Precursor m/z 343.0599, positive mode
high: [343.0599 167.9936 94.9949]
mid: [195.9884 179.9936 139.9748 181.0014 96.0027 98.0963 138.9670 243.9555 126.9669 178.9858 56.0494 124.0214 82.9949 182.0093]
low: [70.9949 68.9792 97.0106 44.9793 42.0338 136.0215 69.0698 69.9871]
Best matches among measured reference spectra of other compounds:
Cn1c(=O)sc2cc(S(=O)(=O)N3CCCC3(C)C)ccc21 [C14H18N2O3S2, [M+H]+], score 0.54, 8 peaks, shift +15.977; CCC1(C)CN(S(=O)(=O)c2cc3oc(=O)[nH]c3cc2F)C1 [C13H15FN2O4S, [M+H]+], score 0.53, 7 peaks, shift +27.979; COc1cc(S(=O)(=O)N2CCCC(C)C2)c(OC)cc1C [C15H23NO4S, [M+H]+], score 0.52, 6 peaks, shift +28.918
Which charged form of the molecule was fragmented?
[M+H]+
Exact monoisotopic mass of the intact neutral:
342.0530
Give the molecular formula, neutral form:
C14H18N2O2S3
What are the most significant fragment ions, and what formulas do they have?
195.9884 C8H6NOS2+, 181.0014 C8H7NS2+, 179.9936 C8H6NS2+, 167.9936 C7H6NS2+, 98.0963 C6H12N+
Compound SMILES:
Cc1nc(-c2ccc(S(=O)(=O)N3CCC(C)CC3)s2)cs1
Instrument:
Orbitrap ID-X, MSn scans merged into one pseudo-MS2
Which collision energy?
merged NCE 20/40/45/60
